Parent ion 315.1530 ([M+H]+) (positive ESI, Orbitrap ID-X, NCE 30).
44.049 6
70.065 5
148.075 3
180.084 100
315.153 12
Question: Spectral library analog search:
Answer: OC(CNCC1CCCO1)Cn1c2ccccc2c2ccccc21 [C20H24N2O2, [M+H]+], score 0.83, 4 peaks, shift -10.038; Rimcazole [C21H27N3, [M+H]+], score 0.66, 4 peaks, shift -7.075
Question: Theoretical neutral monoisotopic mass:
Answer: 314.1453
Question: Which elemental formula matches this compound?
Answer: C18H22N2OS
Question: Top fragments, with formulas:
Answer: 180.084 C10H14NS+; 70.065 C4H8N+; 44.049 C2H6N+
Question: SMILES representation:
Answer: Cc1ccccc1NC(=O)CN1CCC(c2cccs2)CC1
